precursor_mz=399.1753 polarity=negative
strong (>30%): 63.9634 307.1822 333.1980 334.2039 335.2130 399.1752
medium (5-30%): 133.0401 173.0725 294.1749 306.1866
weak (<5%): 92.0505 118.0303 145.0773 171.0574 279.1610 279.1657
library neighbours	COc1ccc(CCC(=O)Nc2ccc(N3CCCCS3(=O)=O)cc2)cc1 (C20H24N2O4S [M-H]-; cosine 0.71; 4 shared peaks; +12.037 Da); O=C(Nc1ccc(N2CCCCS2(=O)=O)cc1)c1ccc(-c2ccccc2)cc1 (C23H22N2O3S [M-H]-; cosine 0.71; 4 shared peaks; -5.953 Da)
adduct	[M-H]-
formula	C22H28N2O3S
fragments	335.2130 C22H27N2O-, 334.2039 C22H26N2O-, 333.1980 C22H25N2O-, 307.1822 C20H23N2O-, 306.1866 C21H24NO-, 173.0725 C10H9N2O-, 133.0401 C7H5N2O-, 63.9634 O2S-
smiles	CC(C)c1ccc(C(=O)Nc2ccc(N3CCCS3(=O)=O)cc2)c(C(C)C)c1
name	N-[4-(1,1-dioxo-1lambda6,2-thiazolidin-2-yl)phenyl]-2,4-bis(propan-2-yl)benzamide
instrument	Bruker timsTOF Pro 2
collision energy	stepped 20/40/60 eV
ccs	214.7
